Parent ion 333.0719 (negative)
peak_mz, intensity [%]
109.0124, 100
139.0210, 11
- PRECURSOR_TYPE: [M-H]-
- What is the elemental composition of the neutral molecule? C16H15FN2O3S
- Common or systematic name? 2-(4-fluorophenyl)-2-({4H,6H,7H-thieno[3,2-c]pyran-2-yl}formamido)acetamide
- Give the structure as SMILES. NC(=O)C(NC(=O)c1cc2c(s1)CCOC2)c1ccc(F)cc1
- Instrument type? Bruker timsTOF Pro 2
- CE: 60 eV
- Collision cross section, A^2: 181.4
